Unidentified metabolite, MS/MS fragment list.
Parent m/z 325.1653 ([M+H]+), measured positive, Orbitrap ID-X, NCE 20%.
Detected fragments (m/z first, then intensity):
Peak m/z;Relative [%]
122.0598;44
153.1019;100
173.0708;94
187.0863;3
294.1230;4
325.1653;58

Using [M+H]+, the arithmetic 325.1653 - 1.0073 gives 324.1580 Da for M.
Candidates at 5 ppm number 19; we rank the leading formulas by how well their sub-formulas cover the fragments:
C18H20N4O2 -1.9 ppm, 100%
C9H22FN8O2P -2.2 ppm, 100%
C11H17FN10O +2.9 ppm, 98%
C10H22ClFN8O -2.7 ppm, 82%
C13H20F4N4O +2.2 ppm, 59%
Result: C18H20N4O2 (-1.9 ppm, RDBE 11). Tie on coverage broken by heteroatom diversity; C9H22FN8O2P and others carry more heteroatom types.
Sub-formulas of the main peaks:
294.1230 C17H16N3O2+, loss of methylamine (CH5N)
173.0708 C10H9N2O+, loss of C8H12N2O
153.1019 C8H13N2O+, loss of C10H8N2O
122.0598 C7H8NO+, loss of C11H13N3O
Assigned: 3-(1H-1,3-BENZODIAZOL-2-YL)-N-[(2-METHOXYPYRIDIN-3-YL)METHYL]-N-METHYLPROPANAMIDE / C18H20N4O2 / COc1ncccc1CN(C)C(=O)CCc1nc2ccccc2[nH]1
